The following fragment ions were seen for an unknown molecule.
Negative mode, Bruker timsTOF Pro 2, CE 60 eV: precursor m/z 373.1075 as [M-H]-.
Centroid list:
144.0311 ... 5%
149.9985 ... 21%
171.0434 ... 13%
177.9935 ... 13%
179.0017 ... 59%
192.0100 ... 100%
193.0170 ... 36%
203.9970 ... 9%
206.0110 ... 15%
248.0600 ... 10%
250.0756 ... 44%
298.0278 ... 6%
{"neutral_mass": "374.1146", "formula": "C18H19ClN4O3", "smiles": "Cc1onc(C)c1C(=O)N(CCC)Cc1nc2cc(Cl)ccc2c(=O)[nH]1", "name": "N-[(7-chloro-4-oxo-3,4-dihydroquinazolin-2-yl)methyl]-3,5-dimethyl-N-propyl-1,2-oxazole-4-carboxamide"}
